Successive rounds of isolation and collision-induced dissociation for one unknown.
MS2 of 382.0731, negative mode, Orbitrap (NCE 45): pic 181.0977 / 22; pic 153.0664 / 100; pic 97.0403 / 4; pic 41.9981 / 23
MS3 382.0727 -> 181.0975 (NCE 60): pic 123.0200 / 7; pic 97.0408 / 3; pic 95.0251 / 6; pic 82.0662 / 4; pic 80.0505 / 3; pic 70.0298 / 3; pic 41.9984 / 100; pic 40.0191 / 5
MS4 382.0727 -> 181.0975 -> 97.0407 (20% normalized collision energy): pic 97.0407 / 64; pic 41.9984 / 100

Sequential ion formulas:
C17H18Cl2N3O3- -(C8H5Cl2NO)-> C9H13N2O2- -(C5H8O)-> C4H5N2O-
Adduct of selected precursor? [M-H]-
Empirical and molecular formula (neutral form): C17H19Cl2N3O3
Best-matching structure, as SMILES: CC(C(=O)NCc1ccc(Cl)cc1Cl)N1C(=O)NC2(CCCC2)C1=O
